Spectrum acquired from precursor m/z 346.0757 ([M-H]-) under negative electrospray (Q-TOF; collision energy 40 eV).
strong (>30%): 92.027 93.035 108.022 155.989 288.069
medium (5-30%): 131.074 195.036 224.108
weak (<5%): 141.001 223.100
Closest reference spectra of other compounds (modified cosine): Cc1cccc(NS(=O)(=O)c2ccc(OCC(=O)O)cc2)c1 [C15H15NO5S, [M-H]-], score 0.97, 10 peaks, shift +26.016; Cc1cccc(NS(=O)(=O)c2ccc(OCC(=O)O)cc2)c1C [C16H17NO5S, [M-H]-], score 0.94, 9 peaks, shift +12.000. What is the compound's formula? C17H17NO5S. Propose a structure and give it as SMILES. O=C(O)COc1ccc(S(=O)(=O)Nc2ccc3c(c2)CCC3)cc1.
